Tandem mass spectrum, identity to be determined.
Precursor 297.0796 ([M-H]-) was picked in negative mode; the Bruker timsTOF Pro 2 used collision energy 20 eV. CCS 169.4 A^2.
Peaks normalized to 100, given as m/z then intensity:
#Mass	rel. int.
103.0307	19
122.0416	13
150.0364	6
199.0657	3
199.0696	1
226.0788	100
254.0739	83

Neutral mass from [M-H]-: 297.0796 + 1.0073 = 298.0869 Da.
Elemental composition C15H11FN4O2 (+0.9 ppm, RDBE 12), picked from 46 formulas within 10 ppm.
Product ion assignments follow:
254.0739 C14H9FN3O-, loss of isocyanic acid (CHNO)
226.0788 C13H9FN3-, loss of C2HNO2
150.0364 C8H5FNO-, loss of C7H5N3O
122.0416 C7H5FN-, loss of C8H5N3O2
103.0307 C6H3N2-, loss of C9H7FN2O2
The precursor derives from 2-[(5-cyanopyridin-2-yl)formamido]-2-(4-fluorophenyl)acetamide (C15H11FN4O2), SMILES N#Cc1ccc(C(=O)NC(C(N)=O)c2ccc(F)cc2)nc1.
The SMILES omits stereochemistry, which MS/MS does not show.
